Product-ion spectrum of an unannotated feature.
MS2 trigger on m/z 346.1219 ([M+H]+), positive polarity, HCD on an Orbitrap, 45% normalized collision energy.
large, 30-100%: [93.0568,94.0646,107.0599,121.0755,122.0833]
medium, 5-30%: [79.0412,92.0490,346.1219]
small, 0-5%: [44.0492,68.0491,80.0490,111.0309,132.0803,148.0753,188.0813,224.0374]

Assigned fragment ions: 121.0755 C7H9N2+; 107.0599 C6H7N2+; 93.0568 C6H7N+
Elemental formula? C17H19N3O3S
Functional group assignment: lactam, sulfonamide, benzene ring, pyridine
Structure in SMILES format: c12cc(S(=O)(=O)N(C)Cc3cccnc3)ccc1NC(=O)CCC2
Compound: N-methyl-2-oxo-N-[(pyridin-3-yl)methyl]-2,3,4,5-tetrahydro-1H-1-benzazepine-7-sulfonamide
